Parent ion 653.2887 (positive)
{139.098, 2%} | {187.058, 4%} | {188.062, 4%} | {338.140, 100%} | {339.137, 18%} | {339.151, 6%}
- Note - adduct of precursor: [2M+Na]+
- what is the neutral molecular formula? C16H18FN5O
- Output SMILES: O=C(NCc1nnc2n1CCC2)NC1(c2ccccc2F)CC1
- Which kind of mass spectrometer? Bruker timsTOF Pro 2
- Energy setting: stepped 20/40/60 eV
- CCS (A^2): 247.2
